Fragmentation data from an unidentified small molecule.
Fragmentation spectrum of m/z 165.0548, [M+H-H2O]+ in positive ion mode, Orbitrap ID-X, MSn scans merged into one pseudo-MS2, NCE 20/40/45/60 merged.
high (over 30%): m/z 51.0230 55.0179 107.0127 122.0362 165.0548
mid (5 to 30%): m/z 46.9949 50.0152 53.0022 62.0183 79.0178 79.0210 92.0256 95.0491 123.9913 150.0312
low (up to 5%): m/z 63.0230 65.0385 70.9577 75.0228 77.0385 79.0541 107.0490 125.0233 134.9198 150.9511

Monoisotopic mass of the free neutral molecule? 182.0579
Determine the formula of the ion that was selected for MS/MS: C9H9O3+
Annotated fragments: 122.0362 C7H6O2+, 107.0127 C6H3O2+, 95.0491 C6H7O+
Formula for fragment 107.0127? C6H3O2+
Mass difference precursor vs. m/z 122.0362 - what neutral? C2H3O
Any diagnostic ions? 77.0385 = phenyl
What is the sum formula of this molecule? C9H10O4
RDBE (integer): 5
Which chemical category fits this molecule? Benzoic acids and derivatives
Where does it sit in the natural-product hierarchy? Shikimates and Phenylpropanoids > Phenolic acids (C6-C1) > Simple phenolic acids
What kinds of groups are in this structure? carboxylic acid; methoxy; benzene ring
Structure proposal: COc1cccc(OC)c1C(=O)O
What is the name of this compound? 2,6-DIMETHOXYBENZOIC ACID
Taxonomic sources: Molineria capitulata, Curculigo orchioides
